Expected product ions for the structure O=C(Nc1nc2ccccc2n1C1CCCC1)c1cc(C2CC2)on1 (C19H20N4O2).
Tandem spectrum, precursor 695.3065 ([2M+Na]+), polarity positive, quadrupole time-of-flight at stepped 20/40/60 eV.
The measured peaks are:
mass | INTENSITY [%] | label
160.051 | 14 | C8H6N3O+
228.114 | 20 | C13H14N3O+
359.149 | 100 | C19H20N4NaO2+
695.307 | 3 | 
Ion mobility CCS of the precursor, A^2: 287.0
